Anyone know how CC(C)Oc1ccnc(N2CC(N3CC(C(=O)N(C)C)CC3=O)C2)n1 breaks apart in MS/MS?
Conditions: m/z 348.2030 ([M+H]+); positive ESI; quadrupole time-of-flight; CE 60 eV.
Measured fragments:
M, 5–30 %: [82.0293, 121.0401, 122.0717, 124.0508, 140.0710]
S, > 30 %: [95.0246, 150.0665]
